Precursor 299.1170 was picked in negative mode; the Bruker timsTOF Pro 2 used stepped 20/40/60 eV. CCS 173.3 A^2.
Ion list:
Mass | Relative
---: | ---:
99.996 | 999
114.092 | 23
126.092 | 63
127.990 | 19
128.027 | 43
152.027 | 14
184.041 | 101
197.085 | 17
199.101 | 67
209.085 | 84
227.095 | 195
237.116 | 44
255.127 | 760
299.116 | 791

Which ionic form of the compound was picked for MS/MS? [M-H]-. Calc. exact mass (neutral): 300.1241. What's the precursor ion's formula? C14H20ClN2O3-. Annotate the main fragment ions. 255.127 C13H20ClN2O-, 227.095 C11H16ClN2O-, 209.085 C11H14ClN2-, 199.101 C10H16ClN2-, 99.996 C4H3ClN-. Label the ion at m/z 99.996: C4H3ClN-. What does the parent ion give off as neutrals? CO2 (carbon dioxide) to 255.127. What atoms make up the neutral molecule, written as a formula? C14H21ClN2O3. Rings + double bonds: 5. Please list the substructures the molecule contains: carboxylic acid; amide; aryl chloride. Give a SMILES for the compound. CCn1cc(Cl)cc1C(=O)N(CC(=O)O)CC(C)(C)C.
